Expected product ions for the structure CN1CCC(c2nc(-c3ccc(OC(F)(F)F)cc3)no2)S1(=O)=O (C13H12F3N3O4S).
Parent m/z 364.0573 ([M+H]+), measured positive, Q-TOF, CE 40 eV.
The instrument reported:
30-100%: m/z 98.060 203.043 [C8H6F3N2O+]
5-30%: m/z 68.050 [C4H6N+] 70.065 [C4H8N+] 95.029 162.022
CCS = 177.4
